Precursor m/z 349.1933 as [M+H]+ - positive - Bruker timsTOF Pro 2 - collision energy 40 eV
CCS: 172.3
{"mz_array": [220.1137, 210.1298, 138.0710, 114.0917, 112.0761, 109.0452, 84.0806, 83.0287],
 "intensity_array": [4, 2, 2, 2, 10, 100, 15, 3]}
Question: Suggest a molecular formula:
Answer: C19H25FN2O3
Question: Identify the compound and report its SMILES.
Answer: CC1(C(=O)N2CCCC(OCc3ccccc3F)C2)CCC(=O)NC1
